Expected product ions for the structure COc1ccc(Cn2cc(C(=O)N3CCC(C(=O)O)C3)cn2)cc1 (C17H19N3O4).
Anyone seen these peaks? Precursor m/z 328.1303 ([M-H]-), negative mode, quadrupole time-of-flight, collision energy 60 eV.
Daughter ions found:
65.015; 14 / 65.999; 4 / 106.043; 100 / 118.028; 4 / 118.031; 10
120.019; 4 / 120.045; 19 / 123.039; 3 / 143.048; 6 / 144.042; 2
144.045; 14 / 161.074; 3 / 162.068; 4 / 171.056; 32 / 187.098; 4
222.095; 3
CCS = 177.6
